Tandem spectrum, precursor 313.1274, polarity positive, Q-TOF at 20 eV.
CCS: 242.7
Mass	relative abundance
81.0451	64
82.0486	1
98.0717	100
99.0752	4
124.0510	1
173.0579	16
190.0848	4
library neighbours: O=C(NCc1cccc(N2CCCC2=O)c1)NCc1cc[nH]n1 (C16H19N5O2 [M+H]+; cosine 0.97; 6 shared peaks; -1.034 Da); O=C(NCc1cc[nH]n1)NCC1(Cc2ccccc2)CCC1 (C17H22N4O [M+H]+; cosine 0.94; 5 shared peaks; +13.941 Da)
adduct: [M+H]+
candidate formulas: C14H15F3N4O (+1.1 ppm), C11H16F4N4O2 (-2.6 ppm), C15H24Cl2F2 (-7.0 ppm); 44 CHNOPSFCl formulas within 10 ppm
formula: C14H15F3N4O
rdbe: 8
smiles: Cc1cc(C(F)(F)F)ccc1CNC(=O)NCc1cc[nH]n1
